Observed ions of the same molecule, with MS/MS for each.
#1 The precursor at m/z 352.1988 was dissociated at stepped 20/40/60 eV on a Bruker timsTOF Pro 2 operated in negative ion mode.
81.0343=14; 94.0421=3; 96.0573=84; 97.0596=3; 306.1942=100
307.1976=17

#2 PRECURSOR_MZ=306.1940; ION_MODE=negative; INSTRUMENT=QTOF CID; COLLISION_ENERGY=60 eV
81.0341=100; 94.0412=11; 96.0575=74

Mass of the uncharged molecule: 307.2006 from 352.1988 as [M+HCOO]-; 307.2013 from 306.1940 as [M-H]-.
{"formula": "C15H25N5O2", "fragments": "from the [M-H]- precursor, 96.0575 C4H6N3-; 94.0412 C4H4N3-; 81.0341 C5H5O-", "smiles": "CC(C)CC(=O)N1CCC(NC(=O)Nc2ccnn2C)CC1"}
